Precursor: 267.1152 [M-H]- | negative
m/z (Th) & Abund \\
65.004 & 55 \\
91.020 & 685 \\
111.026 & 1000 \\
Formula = C13H17FN2O3
Fragments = 111.026 C6H4FO-
Smiles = C(C)CNC(=O)CCNC(=O)c1c(O)cccc1F
Name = 3-[(2-fluoro-6-hydroxyphenyl)formamido]-N-propylpropanamide
Instrument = Bruker timsTOF Pro 2
Collision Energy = 60 eV
Ccs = 158.9
